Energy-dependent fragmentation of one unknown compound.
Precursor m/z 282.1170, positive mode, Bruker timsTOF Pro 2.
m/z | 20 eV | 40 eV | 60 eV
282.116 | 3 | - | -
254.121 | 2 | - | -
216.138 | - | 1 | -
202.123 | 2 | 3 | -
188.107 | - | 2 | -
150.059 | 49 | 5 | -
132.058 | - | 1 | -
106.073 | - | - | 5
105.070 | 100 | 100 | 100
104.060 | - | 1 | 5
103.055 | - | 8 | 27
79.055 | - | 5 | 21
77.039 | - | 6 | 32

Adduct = [M+H]+
Fragments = 150.059 C5H12NO2S+, 105.070 C8H9+, 103.055 C8H7+, 79.055 C6H7+, 77.039 C6H5+
Formula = C14H19NO3S
Smiles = Cc1ccccc1CC(=O)N(C)C1CCS(=O)(=O)C1
Name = N-(1,1-dioxo-1lambda6-thiolan-3-yl)-N-methyl-2-(2-methylphenyl)acetamide
